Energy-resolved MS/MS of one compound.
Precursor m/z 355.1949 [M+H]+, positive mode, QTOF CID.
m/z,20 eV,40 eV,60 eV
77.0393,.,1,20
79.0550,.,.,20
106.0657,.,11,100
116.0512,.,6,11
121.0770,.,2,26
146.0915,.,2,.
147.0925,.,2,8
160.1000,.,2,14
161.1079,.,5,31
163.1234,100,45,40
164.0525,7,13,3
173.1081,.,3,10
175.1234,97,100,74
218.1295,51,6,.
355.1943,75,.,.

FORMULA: C17H24F2N4O2
SMILES: Cc1ccc(CNC(=O)N2CCC(OC(F)F)C2)c(N2CCCC2)n1
NAME: (3S)-3-(difluoromethoxy)-N-{[6-methyl-2-(pyrrolidin-1-yl)pyridin-3-yl]methyl}pyrrolidine-1-carboxamide
